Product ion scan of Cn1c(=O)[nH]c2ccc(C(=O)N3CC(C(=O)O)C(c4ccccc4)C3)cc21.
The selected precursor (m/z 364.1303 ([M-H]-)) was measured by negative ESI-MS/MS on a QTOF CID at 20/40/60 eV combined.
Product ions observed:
m/z	117.0716	146.0488	147.0569	190.0622	202.0623	320.1410	364.1308
Intensity	57	8	7	50	71	9	100
ann	C9H9-	C8H6N2O-	C8H7N2O-	C9H8N3O2-	C10H8N3O2-	C19H18N3O2-	C20H18N3O4-
CCS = 190.8
